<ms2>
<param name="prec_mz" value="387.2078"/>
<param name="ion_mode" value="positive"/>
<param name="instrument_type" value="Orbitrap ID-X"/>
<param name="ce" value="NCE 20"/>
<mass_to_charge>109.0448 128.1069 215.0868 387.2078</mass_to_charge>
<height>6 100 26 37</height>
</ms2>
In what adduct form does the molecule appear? [M+H]+
Formula, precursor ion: C22H28FN2O3+
Peaks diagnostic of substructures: 109.0448 = fluorobenzyl
Formula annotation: C22H27FN2O3
Which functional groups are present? amide; tertiary amine; benzene ring; morpholine; aryl fluoride
Any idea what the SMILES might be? CC(C)(C(=O)NCc1ccc(OCc2cccc(F)c2)cc1)N1CCOCC1
